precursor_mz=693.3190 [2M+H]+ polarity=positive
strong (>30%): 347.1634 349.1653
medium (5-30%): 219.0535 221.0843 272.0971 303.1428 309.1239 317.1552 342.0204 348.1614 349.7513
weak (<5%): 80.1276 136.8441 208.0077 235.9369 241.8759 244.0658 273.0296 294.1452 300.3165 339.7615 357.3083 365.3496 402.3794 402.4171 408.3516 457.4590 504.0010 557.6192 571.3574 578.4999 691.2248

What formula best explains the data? C18H23ClN4O
Common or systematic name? 2-({1-[6-(2-chlorophenyl)pyridazin-3-yl]piperidin-4-yl}(methyl)amino)ethan-1-ol
Which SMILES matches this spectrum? Clc1ccccc1-c1ccc(N2CCC(N(C)CCO)CC2)nn1
Instrument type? Bruker timsTOF Pro 2
Which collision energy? 20/40/60 eV combined
CCS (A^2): 238.7
